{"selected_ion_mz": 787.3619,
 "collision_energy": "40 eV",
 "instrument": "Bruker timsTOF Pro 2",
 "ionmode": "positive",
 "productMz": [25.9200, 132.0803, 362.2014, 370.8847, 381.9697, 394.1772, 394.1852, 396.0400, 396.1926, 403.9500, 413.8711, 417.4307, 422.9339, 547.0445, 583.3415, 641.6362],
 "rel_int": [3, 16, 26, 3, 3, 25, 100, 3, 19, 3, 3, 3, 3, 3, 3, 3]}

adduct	[2M+H]+
formula	C19H22F3N5O
fragments	394.1852 C19H23F3N5O+; 132.0803 C9H10N+
groups	amide; tertiary amine; benzene ring; piperazine; trifluoromethyl
smiles	C(=O)(c1nnn(C2CC2)c1C(F)(F)F)N1CCN(CCc2ccccc2)CC1
